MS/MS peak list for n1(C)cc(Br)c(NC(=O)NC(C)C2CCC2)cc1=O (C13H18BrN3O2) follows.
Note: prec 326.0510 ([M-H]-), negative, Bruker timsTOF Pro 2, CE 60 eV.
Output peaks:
+++, 30-100%: 78.917 [Br-] 106.016. ++, 5-30%: 91.029 [C5H3N2-] 121.039.
